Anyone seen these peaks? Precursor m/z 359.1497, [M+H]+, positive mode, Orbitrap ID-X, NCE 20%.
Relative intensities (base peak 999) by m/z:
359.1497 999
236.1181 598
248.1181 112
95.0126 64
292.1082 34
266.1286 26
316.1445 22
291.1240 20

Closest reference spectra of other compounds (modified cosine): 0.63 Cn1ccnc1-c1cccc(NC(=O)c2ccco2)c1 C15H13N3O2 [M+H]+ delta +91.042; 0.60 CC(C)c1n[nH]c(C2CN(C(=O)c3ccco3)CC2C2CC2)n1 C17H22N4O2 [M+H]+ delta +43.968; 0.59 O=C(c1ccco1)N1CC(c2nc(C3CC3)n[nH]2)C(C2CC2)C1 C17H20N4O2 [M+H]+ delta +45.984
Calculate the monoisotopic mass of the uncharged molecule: 358.1430
Candidate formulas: C13H22N6O4S (+0.3 ppm), C21H18N4O2 (-1.5 ppm), C14H15FN10O (+2.8 ppm), C10H23FN6O5S (-2.9 ppm), C15H23ClN4O4 (+4.6 ppm); 40 CHNOPSFCl formulas within 5 ppm
What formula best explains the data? C21H18N4O2
Main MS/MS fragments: 292.1082 C17H14N3O2+; 248.1181 C16H14N3+; 236.1181 C15H14N3+; 95.0126 C5H3O2+
Lost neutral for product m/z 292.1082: C4H5N
Best-matching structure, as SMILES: Cc1ccccc1-n1nc2c(c1-n1cccc1)CN(C(=O)c1ccco1)C2
